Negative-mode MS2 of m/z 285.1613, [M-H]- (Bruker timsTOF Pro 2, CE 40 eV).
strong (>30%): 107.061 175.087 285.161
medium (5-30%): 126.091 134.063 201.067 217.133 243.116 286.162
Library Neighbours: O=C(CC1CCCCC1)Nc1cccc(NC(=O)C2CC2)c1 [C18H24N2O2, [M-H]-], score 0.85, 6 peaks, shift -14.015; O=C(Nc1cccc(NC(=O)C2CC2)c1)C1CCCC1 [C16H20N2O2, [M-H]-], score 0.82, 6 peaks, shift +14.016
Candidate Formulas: C17H22N2O2 (+1.6 ppm), C12H25F3N2S (-1.7 ppm), C14H26ClF3 (+3.7 ppm); 15 CHNOPSFCl formulas within 10 ppm
Formula: C17H22N2O2
Fragments: 217.133 C13H17N2O-; 175.087 C10H11N2O-; 107.061 C6H7N2-
Smiles: O=C(Nc1cccc(NC(=O)C2CC2)c1)C1CCCCC1
